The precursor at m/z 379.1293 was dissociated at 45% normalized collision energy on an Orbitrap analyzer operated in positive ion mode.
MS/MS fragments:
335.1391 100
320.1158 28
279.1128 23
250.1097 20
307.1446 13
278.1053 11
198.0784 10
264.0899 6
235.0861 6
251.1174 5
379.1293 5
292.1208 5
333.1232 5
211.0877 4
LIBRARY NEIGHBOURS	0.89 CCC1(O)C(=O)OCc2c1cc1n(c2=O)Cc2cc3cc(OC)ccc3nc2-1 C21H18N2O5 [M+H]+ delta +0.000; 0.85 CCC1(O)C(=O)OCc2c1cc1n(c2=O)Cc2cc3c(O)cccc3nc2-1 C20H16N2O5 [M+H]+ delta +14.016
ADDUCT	[M+H]+
NEUTRAL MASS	378.1216
CANDIDATE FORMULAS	C22H22N2S2 (-1.1 ppm), C21H18N2O5 (+1.2 ppm), C11H27N2O8PS (-1.5 ppm), C18H22ClF3O3 (+2.8 ppm), C15H19N6O4P (+3.9 ppm); 66 CHNOPSFCl formulas within 5 ppm
FORMULA	C21H18N2O5
NEUTRAL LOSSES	CO2 (carbon dioxide) to 335.1391
CLASS	Camptothecins
NAME	9-Methoxycamptothecin
SMILES	CCC1(O)C(=O)OCc2c1cc1n(c2=O)Cc2cc3c(OC)cccc3nc2-1
MAIN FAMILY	Icacinaceae
